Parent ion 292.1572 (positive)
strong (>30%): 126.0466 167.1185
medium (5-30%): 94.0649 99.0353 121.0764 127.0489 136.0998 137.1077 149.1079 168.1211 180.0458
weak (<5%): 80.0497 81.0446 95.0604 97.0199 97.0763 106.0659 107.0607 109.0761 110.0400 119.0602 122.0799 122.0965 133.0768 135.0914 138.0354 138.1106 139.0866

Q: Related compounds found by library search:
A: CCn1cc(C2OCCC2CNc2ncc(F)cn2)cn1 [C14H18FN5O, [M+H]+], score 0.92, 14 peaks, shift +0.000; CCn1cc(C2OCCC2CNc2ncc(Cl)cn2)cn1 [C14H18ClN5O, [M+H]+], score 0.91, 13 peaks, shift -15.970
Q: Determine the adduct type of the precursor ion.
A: [M+H]+
Q: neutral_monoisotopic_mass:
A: 291.1495
Q: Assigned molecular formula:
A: C14H18FN5O
Q: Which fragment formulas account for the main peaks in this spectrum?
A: 167.1185 C9H15N2O+, 126.0466 C5H5FN3+, 121.0764 C7H9N2+
Q: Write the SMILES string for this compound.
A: CCn1nccc1C1OCCC1CNc1ncc(F)cn1
Q: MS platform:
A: Bruker timsTOF Pro 2
Q: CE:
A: 40 eV
Q: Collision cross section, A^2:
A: 164.3
